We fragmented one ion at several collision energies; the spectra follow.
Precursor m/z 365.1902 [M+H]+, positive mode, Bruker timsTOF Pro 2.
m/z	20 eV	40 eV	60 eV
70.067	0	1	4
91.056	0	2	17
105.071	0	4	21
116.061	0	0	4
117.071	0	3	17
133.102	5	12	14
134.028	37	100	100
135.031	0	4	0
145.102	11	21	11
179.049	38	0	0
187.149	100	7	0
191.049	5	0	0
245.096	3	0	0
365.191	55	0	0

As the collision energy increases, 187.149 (C14H19+) gives way to 134.028 (C4H8NO2S+) as the dominant ion.
{"fragments": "187.149 C14H19+; 145.102 C11H13+; 134.028 C4H8NO2S+; 133.102 C10H13+; 117.071 C9H9+; 105.071 C8H9+; 91.056 C7H7+", "formula": "C19H28N2O3S", "smiles": "CC(C)c1ccc(C2CCCCN2C(=O)CN2CCCS2(=O)=O)cc1"}
